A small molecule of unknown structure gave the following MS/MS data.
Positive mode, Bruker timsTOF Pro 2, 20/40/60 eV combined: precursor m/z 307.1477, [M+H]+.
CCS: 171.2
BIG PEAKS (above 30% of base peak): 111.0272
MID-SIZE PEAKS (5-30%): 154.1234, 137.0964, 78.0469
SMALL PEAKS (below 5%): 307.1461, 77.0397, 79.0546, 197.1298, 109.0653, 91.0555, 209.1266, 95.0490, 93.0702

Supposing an [M+H]+ ion, M works out to 307.1477 - 1.0073 = 306.1404 Da.
Only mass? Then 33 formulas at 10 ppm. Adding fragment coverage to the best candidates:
C16H22N2O2S +0.7 ppm, 100%
C13H23FN2O3S -3.0 ppm, 100%
C11H23ClN6S +3.5 ppm, 100%
C9H19FN8OS +5.8 ppm, 100%
C12H18N8S +9.5 ppm, 100%
Fragment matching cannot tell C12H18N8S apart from C16H22N2O2S; the correct formula is C16H22N2O2S (+0.7 ppm, RDBE 7).
My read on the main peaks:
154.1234 C9H16NO+, loss of C7H7NOS
137.0964 C9H13O+, loss of C7H10N2OS
111.0272 C6H7S+, loss of C10H16N2O2
78.0469 C6H6+, loss of C10H17N2O2S
77.0397 C6H5+, loss of C10H18N2O2S
Pieces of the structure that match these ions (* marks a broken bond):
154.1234 *NC1C2CCOC2C12CCC2
137.0964 *C1C2CCOC2C12CCC2
111.0272 *Cc1ccc(C)s1
The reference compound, c1cc(C)sc1CNC(=O)NC1C2CCOC2C12CCC2, has the formula C16H22N2O2S.
